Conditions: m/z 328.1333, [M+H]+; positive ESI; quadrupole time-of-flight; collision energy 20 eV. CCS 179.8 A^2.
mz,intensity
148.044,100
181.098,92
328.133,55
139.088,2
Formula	C14H21N3O4S
Fragments	181.098 C9H13N2O2+, 148.044 C5H10NO2S+
Smiles	CN(C(=O)CC1CS(=O)(=O)CCN1C)c1ccc(OC)nc1
